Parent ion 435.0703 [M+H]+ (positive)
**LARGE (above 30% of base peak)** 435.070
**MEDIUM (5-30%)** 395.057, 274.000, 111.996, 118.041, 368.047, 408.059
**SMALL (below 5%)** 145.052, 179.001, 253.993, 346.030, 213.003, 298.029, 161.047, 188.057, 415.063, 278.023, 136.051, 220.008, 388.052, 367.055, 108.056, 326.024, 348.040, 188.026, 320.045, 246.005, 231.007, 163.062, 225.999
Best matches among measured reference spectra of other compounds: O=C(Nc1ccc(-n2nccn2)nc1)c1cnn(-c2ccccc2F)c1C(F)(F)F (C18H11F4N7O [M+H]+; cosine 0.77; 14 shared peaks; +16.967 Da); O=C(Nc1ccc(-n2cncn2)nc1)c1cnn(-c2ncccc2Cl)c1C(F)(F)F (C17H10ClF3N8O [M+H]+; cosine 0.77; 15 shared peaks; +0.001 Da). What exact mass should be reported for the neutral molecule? 434.0618. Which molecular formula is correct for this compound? C17H10ClF3N8O. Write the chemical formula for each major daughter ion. 395.057 C17H9ClFN8O+, 346.030 C15H7ClF2N5O+, 274.000 C10H4ClF3N3O+, 253.993 C10H3ClF2N3O+. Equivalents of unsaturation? 15. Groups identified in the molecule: amide; pyridine; pyrazole; trifluoromethyl; aryl chloride. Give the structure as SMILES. O=C(Nc1ccc(-n2nccn2)nc1)c1cnn(-c2ncccc2Cl)c1C(F)(F)F. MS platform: Bruker timsTOF Pro 2. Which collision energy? 20/40/60 eV combined. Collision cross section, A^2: 195.7.
